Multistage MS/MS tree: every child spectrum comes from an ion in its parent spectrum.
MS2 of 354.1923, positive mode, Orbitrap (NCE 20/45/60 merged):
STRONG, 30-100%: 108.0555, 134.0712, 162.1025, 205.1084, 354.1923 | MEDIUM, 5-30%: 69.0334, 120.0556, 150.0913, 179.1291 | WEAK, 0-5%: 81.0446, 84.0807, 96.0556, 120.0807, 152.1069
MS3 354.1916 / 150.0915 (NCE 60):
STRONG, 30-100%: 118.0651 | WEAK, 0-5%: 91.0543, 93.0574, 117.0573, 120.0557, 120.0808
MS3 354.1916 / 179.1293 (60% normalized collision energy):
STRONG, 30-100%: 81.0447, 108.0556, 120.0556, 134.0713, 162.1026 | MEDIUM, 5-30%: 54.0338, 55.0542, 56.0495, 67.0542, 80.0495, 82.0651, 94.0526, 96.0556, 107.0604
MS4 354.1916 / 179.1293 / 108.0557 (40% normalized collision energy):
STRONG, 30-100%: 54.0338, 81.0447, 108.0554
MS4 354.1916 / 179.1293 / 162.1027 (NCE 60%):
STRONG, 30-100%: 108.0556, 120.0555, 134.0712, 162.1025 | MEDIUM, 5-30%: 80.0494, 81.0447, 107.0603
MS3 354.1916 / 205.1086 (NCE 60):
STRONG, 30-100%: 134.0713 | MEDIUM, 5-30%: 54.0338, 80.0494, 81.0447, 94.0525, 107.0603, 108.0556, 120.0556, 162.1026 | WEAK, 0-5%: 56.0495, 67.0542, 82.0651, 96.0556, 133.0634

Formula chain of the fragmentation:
C19H24N5O2+, minus C10H12N4O gives C9H12NO+
C19H24N5O2+, minus C10H9NO2 gives C9H15N4+, minus C4H9N gives C5H6N3+
C19H24N5O2+, minus C10H9NO2 gives C9H15N4+, minus H3N gives C9H12N3+
C19H24N5O2+, minus C9H11NO gives C10H13N4O+
Which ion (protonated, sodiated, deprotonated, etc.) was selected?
[M+H]+
Deduce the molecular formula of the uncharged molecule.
C19H23N5O2
Predicted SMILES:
O=C(NC1CCCN(c2cccnn2)C1)C1CCOC1c1cccnc1
